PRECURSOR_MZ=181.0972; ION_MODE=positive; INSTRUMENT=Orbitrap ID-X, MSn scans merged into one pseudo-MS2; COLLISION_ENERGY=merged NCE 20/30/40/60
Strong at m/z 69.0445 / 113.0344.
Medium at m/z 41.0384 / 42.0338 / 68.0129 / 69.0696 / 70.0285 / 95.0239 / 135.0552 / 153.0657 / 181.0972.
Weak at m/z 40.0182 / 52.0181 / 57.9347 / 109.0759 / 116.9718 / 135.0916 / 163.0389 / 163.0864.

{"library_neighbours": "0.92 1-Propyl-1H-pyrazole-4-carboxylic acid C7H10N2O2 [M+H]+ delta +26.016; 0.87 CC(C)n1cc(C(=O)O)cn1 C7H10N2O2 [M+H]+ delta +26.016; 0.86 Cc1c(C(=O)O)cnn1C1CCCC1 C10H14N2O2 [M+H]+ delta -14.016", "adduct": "[M+H]+", "candidate_formulas": "C9H12N2O2 (+0.3 ppm)", "formula": "C9H12N2O2", "fragments": "135.0552 C7H7N2O+; 113.0344 C4H5N2O2+; 95.0239 C4H3N2O+; 69.0696 C5H9+; 69.0445 C3H5N2+", "groups": "carboxylic acid; pyrazole", "smiles": "O=C(O)c1cnn(C2CCCC2)c1"}
